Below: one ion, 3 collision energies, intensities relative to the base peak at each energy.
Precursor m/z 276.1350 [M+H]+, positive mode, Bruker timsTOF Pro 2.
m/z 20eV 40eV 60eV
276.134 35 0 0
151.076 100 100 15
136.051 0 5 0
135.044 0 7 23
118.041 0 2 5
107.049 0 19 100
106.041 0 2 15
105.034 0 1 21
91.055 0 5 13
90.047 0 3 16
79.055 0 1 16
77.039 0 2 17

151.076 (C9H11O2+) is most intense at low collision energy but is overtaken by 107.049 (C7H7O+) at high collision energy.
Main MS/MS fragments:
151.076 C9H11O2+; 135.044 C8H7O2+; 107.049 C7H7O+; 106.041 C5H4N3+; 105.034 C7H5O+; 91.055 C7H7+; 90.047 C7H6+; 79.055 C6H7+
Formula:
C14H17N3O3
Annotated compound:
6-{[(3,4-dimethoxyphenyl)methyl](methyl)amino}pyrimidin-4-ol
Top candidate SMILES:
COc1ccc(CN(C)c2cc(O)ncn2)cc1OC
